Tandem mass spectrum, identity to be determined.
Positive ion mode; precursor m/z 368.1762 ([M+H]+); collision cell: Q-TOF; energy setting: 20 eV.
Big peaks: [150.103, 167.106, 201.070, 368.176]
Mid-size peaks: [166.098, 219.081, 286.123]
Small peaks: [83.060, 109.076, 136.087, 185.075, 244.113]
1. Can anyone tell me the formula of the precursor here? C16H26N5O3S+
2. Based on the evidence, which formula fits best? C16H25N5O3S
3. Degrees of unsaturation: 7
4. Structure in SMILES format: CCc1nn(C)c(CC)c1S(=O)(=O)N1CCOC(c2cnn(C)c2)C1
